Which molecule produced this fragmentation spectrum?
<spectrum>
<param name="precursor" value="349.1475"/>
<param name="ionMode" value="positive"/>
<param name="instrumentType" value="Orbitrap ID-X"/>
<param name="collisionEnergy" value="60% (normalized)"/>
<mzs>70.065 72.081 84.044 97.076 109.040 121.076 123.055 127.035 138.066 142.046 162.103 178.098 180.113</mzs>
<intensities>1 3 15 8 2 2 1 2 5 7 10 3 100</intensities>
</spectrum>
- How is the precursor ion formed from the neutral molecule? [M+H]+
- Formula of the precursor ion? C17H19F2N4O2+
- What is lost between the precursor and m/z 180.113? C8H5F2NO
- what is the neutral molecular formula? C17H18F2N4O2
- Groups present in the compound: amide; aniline nitrogen; benzene ring; pyrrolidine; pyrimidine; aryl fluoride
- Please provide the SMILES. Fc1cc(F)ccc1NC(=O)COc1cc(C)nc(N2CCCC2)n1
- Proposed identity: N-(2,4-difluorophenyl)-2-{[6-methyl-2-(pyrrolidin-1-yl)pyrimidin-4-yl]oxy}acetamide
